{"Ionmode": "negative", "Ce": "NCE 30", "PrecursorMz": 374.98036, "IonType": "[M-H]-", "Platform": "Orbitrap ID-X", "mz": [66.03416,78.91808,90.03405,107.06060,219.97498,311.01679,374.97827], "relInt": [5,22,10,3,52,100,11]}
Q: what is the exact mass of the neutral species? 375.9881
Proposed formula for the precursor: C16H12BrN2O2S-
Assign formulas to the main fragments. 107.06060 C6H7N2-, 90.03405 C6H4N-, 78.91808 Br-
Peak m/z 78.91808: Br-
Mass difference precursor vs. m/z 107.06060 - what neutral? C10H5BrO2S
Are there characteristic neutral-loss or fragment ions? 78.91808 = bromide
Proposed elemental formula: C16H13BrN2O2S
Sum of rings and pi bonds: 11
Structural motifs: sulfonamide, benzene ring, pyridine, aryl bromide
Deduced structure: Cc1cccc(NS(=O)(=O)c2ccc(Br)c3ccccc23)n1
